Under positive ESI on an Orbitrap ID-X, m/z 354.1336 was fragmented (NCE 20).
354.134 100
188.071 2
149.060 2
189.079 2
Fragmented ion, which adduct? [M+H]+
Mass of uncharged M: 353.1263
Candidate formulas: C20H19NO5 (0.0 ppm), C18H21F2NO2S (+0.6 ppm), C10H21Cl2N9O (+4.8 ppm); 38 CHNOPSFCl formulas within 5 ppm
Formula: C20H19NO5
Proposed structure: CN1CCc2cc3c(cc2C(=O)Cc2cc4c(cc2C1)OCO4)OCO3
Annotated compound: Pseudoprotopine
Family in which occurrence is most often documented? Papaveraceae
